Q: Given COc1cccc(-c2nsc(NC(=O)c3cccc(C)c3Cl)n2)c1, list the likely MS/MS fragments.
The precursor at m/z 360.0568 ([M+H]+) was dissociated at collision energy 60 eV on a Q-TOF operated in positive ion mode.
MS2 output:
peakList = {89.0389: (17, "C7H5+"), 99.0002: 9, 125.0161: 100, 153.0113: 53}
Ion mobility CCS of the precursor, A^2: 183.4
